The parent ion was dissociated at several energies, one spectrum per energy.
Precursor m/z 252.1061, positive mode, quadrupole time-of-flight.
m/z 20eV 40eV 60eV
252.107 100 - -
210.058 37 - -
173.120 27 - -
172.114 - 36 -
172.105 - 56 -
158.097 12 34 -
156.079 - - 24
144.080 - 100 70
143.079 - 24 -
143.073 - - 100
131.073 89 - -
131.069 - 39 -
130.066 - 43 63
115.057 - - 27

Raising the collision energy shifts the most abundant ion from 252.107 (C13H18NO2S+) to 143.073 (C10H9N+).
Adduct	[M+H-H2O]+
Formula	C13H19NO3S
Smiles	Cc1ccc(NCC2(C)COC2)cc1S(C)(=O)=O
